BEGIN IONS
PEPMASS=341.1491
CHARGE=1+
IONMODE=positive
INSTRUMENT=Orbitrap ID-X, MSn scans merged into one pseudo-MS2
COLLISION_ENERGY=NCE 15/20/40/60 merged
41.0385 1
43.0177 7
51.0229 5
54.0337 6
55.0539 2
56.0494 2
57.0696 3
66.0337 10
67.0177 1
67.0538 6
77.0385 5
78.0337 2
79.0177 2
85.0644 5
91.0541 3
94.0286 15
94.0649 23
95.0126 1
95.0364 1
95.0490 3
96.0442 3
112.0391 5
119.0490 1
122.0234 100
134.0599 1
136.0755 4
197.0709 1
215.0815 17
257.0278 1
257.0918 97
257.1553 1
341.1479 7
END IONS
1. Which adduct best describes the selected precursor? [M+H]+
2. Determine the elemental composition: C19H20N2O4
3. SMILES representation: CC(=O)c1cccc(NC(=O)c2ccc(OC3CCOCC3)nc2)c1
4. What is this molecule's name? N-(3-acetylphenyl)-6-(oxan-4-yloxy)pyridine-3-carboxamide
